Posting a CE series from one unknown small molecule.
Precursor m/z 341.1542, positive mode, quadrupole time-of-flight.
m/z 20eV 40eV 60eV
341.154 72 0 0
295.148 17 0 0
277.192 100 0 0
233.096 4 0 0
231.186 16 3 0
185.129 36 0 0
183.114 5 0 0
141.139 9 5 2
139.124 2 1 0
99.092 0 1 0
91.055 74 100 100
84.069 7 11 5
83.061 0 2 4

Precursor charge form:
[M+H]+
Major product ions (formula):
295.148 C15H23N2O2S+; 185.129 C9H17N2O2+; 91.055 C7H7+; 84.069 C4H8N2+
Suggest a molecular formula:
C16H24N2O4S
Report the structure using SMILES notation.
CCCC(C(=O)O)N1CCN(S(=O)(=O)Cc2ccccc2)CC1
